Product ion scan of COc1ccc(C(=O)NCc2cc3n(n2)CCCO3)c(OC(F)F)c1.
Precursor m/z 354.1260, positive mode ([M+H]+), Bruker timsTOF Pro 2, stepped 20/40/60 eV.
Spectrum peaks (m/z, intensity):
77.0386 = 6 (C6H5+)
95.0295 = 13
97.0446 = 4
110.0168 = 14
125.0401 = 2 (C7H6FO+)
137.0716 = 100
151.0397 = 3
153.0352 = 54 (C8H6FO2+)
201.0364 = 62 (C9H7F2O3+)
354.1267 = 32 (C16H18F2N3O4+)
CCS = 180.9
